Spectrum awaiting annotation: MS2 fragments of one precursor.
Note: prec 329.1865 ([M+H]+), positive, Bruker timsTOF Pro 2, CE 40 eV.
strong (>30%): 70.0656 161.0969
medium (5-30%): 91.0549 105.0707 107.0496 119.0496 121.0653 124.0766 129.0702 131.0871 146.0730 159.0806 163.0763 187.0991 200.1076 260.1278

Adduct [M+H]+ -> M = 329.1865 - 1.0073 = 328.1792 Da
My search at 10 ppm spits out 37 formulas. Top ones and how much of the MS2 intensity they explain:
C19H24N2O3 +1.6 ppm, 98%
C13H25N6O2P +4.8 ppm, 91%
C12H21FN8O2 +6.3 ppm, 100%
C17H23F3N2O +9.1 ppm, 90%
C15H20N8O +9.8 ppm, 93%
Equal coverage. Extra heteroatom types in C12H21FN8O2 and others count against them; C19H24N2O3 stands (+1.6 ppm, RDBE 9).
Given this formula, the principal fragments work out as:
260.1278 C15H18NO3+, loss of C4H7N
200.1076 C13H14NO+, loss of C6H11NO2
187.0991 C12H13NO+, loss of C7H12NO2
161.0969 C11H13O+, loss of C8H12N2O2
146.0730 C10H10O+, loss of C9H15N2O2
129.0702 C10H9+, loss of C9H16N2O3
121.0653 C8H9O+, loss of C11H16N2O2
91.0549 C7H7+, loss of C12H18N2O3; benzyl/tropylium
70.0656 C4H8N+, loss of C15H17NO3; pyrrolinium (proline/pyrrolidine immonium)
Fragment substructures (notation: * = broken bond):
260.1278 *C(=O)CC(*)C(=O)N1CCCC1c1cccc(OC)c1
161.0969 *CCCC(*)c1cccc(OC)c1
146.0730 *CCC(*)c1cccc(OC)c1
121.0653 *C(*)c1cccc(OC)c1
We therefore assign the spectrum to COc1cccc(C2CCCN2C(=O)C2CC(=O)N(C3CC3)C2)c1, a compound of formula C19H24N2O3.
